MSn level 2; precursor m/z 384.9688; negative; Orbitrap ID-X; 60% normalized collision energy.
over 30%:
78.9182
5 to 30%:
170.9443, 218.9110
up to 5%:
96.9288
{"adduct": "[M-H]-", "formula": "C14H15BrN2O2S2", "smiles": "c1csc(C(=NNS(=O)(=O)c2ccc(Br)cc2)C(C)C)c1", "name": "4-bromo-N'-[2-methyl-1-(2-thienyl)propylidene]benzenesulfonohydrazide"}
